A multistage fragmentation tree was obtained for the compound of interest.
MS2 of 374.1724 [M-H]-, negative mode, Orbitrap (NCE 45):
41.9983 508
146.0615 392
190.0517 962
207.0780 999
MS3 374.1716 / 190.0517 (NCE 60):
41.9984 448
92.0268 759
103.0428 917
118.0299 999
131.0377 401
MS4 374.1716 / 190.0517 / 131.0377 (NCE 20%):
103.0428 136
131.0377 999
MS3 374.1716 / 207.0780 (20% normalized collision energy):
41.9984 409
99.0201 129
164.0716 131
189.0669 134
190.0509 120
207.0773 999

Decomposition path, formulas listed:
C19H24N3O5-, minus C9H16N2O2 gives C10H8NO3-, minus C2H3O2 gives C8H5NO-
C19H24N3O5-, minus C9H13NO2 gives C10H11N2O3-
{"formula": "C19H25N3O5", "smiles": "C1(NC(=O)CNC(=O)c2cccc(OC)c2)CCC(=O)NC1C1CCCO1", "name": "2-[(3-methoxyphenyl)formamido]-N-[6-oxo-2-(oxolan-2-yl)piperidin-3-yl]acetamide"}
